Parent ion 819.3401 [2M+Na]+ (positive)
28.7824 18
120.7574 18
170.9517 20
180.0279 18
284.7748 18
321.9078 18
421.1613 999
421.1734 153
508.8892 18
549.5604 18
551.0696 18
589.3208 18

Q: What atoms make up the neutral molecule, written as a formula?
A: C21H23FN4O3
Q: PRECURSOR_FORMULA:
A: C42H46F2N8NaO6+
Q: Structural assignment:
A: Cc1ccc(F)c2oc(C(=O)NCC3CC(=O)N(C)C3c3cnn(C)c3C)cc12
Q: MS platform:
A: Bruker timsTOF Pro 2
Q: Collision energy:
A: 60 eV
Q: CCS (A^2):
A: 289.8
